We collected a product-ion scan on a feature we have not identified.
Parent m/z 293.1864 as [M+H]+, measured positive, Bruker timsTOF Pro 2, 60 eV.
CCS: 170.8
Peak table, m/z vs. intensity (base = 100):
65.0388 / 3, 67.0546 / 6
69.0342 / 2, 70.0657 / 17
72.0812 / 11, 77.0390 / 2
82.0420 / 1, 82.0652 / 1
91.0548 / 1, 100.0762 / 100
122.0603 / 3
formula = C16H24N2O3
smiles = OC1CCCC1C1COCCN1Cc1ncc(C2CC2)o1
